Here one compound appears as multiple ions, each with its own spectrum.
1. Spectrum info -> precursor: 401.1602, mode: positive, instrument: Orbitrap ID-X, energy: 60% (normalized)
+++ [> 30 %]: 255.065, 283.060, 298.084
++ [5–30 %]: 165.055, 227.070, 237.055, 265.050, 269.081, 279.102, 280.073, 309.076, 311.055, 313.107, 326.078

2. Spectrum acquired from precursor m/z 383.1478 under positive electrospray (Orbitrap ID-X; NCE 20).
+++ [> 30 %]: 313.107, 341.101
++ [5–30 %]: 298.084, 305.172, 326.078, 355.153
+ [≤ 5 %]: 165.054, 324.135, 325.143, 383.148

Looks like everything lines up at 400.1529 from 401.1602 as [M+H]+, 400.1511 from 383.1478 as [M+H-H2O]+ neutral.
Formula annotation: C22H24O7. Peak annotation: from the [M+H]+ precursor, 313.107 C18H17O5+; 298.084 C17H14O5+; 283.060 C16H11O5+; 255.065 C15H11O4+; 165.055 C9H9O3+. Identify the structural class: Phenylpropanoids and polyketides > Tannins. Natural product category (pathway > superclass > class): Shikimates and Phenylpropanoids; Lignans; Dibenzocyclooctadienes lignans. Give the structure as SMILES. COC1=C(OC)C(=O)C23C(=C1)CC(C)C2(C)C(O)c1cc2c(c(OC)c13)OCO2. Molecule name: Heteroclitin G.
